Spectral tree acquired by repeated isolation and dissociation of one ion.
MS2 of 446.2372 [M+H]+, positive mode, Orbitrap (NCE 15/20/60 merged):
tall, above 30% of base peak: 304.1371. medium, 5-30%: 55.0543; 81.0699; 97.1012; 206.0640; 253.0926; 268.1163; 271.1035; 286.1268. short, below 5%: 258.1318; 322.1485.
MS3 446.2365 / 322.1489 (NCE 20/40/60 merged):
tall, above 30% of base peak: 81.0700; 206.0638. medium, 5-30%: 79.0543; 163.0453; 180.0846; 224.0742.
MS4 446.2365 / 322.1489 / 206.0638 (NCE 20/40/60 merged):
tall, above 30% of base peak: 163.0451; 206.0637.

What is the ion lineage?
C25H36NO4S+, minus C8H12O gives C17H24NO3S+, minus C6H12O2 gives C11H12NOS+
formula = C25H35NO4S
name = Lomibuvir
smiles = CC1CCC(C(=O)N(c2cc(C#CC(C)(C)C)sc2C(=O)O)C2CCC(O)CC2)CC1
